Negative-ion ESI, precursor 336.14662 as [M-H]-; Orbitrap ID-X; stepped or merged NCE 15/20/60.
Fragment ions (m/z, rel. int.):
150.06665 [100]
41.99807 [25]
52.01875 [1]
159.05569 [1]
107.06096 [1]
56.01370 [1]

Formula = C18H19N5O2
Diagnostic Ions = 41.99807 = cyanate
Groups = amide, benzene ring, pyrazole
Smiles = CC(Cc1nc(-c2ccccc2)no1)NC(=O)c1n[nH]c2c1CCC2
